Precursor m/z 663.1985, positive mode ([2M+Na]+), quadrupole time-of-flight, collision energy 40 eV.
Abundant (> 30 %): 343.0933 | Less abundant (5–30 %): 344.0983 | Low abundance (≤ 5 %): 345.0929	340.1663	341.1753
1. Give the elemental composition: C15H17ClN4O2
2. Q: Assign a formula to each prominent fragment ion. 343.0933 C15H17ClN4NaO2+
